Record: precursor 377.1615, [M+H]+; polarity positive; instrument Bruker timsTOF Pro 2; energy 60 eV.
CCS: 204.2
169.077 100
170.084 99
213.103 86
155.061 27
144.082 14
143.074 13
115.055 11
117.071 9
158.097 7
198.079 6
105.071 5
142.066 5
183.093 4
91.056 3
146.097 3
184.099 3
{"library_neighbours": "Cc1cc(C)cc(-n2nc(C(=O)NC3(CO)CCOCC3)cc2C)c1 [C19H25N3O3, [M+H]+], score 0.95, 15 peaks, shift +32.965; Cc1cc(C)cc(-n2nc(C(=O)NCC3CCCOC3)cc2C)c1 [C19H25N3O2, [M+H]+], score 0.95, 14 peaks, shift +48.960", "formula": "C21H20N4O3", "fragments": "213.103 C13H13N2O+, 198.079 C12H10N2O+, 183.093 C12H11N2+, 170.084 C11H10N2+, 169.077 C11H9N2+, 105.071 C8H9+, 91.056 C7H7+", "smiles": "Cc1cc(C)cc(-n2nc(C(=O)Nc3ccc4c(c3)OCC(=O)N4)cc2C)c1"}
